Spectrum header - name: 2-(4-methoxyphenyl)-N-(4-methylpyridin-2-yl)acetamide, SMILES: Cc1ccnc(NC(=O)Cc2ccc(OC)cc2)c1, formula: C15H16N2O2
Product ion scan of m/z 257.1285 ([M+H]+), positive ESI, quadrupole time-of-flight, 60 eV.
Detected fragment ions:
m/z	RelativeIntensity [%]	Annotation
65.0387	15	C5H5+
77.0386	36	C6H5+
78.0464	42	C6H6+
91.0543	28	C7H7+
92.0495	100	C6H6N+
106.0418	8	C7H6O+
109.0763	41	C6H9N2+
121.0652	72	C8H9O+
